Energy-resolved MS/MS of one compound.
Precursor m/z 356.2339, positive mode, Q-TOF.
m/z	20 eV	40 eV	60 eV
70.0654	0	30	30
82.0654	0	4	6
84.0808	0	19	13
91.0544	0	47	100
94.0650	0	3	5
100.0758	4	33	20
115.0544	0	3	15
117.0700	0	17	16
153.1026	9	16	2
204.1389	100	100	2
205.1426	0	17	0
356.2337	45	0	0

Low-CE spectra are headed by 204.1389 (C13H18NO+); high-CE spectra are headed by 91.0544 (C7H7+).
ADDUCT	[M+H]+
FORMULA	C21H29N3O2
SMILES	CN(C)Cc1cc(OC2CCN(CC(O)Cc3ccccc3)C2)ccn1
NAME	1-[3-({2-[(dimethylamino)methyl]pyridin-4-yl}oxy)pyrrolidin-1-yl]-3-phenylpropan-2-ol
